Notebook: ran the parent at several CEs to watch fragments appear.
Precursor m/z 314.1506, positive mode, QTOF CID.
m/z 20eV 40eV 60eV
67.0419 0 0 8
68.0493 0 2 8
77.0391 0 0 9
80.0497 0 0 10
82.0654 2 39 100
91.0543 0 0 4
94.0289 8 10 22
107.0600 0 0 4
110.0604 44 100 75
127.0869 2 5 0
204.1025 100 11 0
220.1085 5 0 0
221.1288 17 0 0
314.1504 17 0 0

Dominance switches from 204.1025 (C12H14NO2+) to 82.0654 (C5H8N+) across the collision energy range.
1. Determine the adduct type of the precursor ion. [M+H]+
2. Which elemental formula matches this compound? C17H19N3O3
3. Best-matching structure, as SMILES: N1(CCOc2ccccc2)CC(NC(=O)c2ccc[nH]2)CC1=O
